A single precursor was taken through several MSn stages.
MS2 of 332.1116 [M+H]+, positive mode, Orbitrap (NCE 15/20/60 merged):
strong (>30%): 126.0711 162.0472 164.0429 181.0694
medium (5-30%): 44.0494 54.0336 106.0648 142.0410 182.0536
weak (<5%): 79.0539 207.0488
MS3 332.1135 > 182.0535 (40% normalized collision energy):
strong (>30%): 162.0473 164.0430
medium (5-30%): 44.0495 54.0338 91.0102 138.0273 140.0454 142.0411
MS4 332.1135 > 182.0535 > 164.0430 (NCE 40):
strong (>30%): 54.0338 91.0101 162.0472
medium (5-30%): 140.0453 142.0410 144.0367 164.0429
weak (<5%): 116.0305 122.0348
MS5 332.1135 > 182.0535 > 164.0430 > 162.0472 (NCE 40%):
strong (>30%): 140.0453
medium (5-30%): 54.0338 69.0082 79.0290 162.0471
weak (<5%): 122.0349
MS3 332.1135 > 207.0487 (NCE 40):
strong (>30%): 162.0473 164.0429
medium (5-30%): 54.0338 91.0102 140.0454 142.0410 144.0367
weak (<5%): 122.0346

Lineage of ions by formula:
C13H14F4N5O+ -(C7H8FN)-> C6H6F3N4O+
formula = C13H13F4N5O
smiles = Cc1cccc(NC(=O)NC(C)c2nc(C(F)(F)F)n[nH]2)c1F
